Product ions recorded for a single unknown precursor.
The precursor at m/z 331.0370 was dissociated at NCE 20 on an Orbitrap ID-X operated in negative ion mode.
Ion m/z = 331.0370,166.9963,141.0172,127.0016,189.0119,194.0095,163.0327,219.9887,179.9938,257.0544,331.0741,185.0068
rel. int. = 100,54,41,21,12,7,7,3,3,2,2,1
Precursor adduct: [M-H]-. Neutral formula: C16H13FN2OS2. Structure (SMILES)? Cc1nc2cc(NC(=O)CSc3ccc(F)cc3)ccc2s1.
